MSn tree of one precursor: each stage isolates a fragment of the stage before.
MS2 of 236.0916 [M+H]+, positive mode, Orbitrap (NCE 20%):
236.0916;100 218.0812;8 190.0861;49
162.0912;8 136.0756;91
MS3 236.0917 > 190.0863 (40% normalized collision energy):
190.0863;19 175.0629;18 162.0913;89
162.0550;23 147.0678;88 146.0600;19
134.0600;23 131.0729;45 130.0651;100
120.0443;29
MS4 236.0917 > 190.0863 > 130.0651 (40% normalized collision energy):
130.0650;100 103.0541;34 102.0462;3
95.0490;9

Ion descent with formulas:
C12H14NO4+ -(CH2O2)-> C11H12NO2+ -(C2H4O2)-> C9H8N+
Assigned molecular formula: C12H13NO4
Annotated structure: C(=O)(O)C1CC(=O)N(c2ccccc2OC)C1
